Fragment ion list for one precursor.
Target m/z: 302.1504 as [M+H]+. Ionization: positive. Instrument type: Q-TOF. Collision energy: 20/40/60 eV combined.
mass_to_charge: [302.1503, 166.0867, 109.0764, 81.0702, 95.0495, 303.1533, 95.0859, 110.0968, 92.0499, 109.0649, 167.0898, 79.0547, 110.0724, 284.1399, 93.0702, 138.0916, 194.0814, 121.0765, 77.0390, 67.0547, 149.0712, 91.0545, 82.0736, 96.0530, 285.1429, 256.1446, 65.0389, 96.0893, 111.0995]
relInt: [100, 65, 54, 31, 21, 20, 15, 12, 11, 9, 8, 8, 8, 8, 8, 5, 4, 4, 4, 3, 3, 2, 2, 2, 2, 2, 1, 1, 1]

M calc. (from [M+H]+): 302.1504 - 1.0073 = 301.1431 Da
With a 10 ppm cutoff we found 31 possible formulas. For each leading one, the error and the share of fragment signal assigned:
C16H19N3O3 +1.6 ppm, 86%
C13H20FN3O4 -2.2 ppm, 88%
C10H20N7O2P +5.0 ppm, 88%
Fragment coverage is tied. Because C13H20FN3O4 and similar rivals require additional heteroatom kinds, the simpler C16H19N3O3 is chosen (+1.6 ppm; RDBE 9).
Assign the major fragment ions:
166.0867 C9H12NO2+, loss of C7H8N2O
110.0968 C7H12N+, loss of C9H8N2O3
109.0764 C6H9N2+, loss of C10H11NO3
95.0859 C7H11+, loss of C9H9N3O3
95.0495 C6H7O+, loss of C10H13N3O2
92.0499 C6H6N+, loss of C10H14N2O3
81.0702 C6H9+, loss of C10H11N3O3
Assigned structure Cc1ccc(NC(=O)CN2C(=O)C3CCCCC3C2=O)nc1; molecular formula C16H19N3O3.
Isomeric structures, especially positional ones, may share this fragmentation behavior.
